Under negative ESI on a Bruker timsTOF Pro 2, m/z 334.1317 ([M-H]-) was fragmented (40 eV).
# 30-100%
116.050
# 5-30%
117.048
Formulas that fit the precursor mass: C18H17N5O2 (+2.2 ppm), C14H25NO6S (-3.8 ppm), C13H25F4NS2 (+7.5 ppm), C15H27ClNO3P (-8.2 ppm), C10H24ClF2N5OS (+9.4 ppm); 49 CHNOPSFCl formulas within 10 ppm
What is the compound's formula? C18H17N5O2
Calculated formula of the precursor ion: C18H16N5O2-
Proposed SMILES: c1cccc(C(=O)NCc2ccc(NC(N)=O)cc2)c1-n1cccn1
